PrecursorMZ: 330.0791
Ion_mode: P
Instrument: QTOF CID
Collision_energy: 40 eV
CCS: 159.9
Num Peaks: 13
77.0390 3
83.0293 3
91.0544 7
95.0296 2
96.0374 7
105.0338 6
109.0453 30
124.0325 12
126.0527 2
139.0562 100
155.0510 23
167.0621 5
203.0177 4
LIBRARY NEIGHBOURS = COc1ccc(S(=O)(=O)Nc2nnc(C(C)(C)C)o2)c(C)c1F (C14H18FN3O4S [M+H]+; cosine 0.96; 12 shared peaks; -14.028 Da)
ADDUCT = [M+H]+
NEUTRAL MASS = 329.0709
CANDIDATE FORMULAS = C11H14F3NO7 (-1.3 ppm), C11H18Cl2FN3O3 (+2.7 ppm), C12H15F4NO3S (+2.9 ppm), C18H16FNS2 (+3.1 ppm), C10H12F5N5S (-4.7 ppm); 73 CHNOPSFCl formulas within 10 ppm
FORMULA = C12H15F4NO3S
PRECURSOR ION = C12H16F4NO3S+
FRAGMENTS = 203.0177 C8H8FO3S+; 109.0453 C7H6F+; 105.0338 C7H5O+; 96.0374 C6H5F+; 91.0544 C7H7+
DIAGNOSTIC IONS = 109.0453 = fluorobenzyl; 77.0390 = phenyl
NAME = 3-fluoro-4-methoxy-N,2-dimethyl-N-(3,3,3-trifluoropropyl)benzene-1-sulfonamide
SMILES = COc1ccc(S(=O)(=O)N(C)CCC(F)(F)F)c(C)c1F
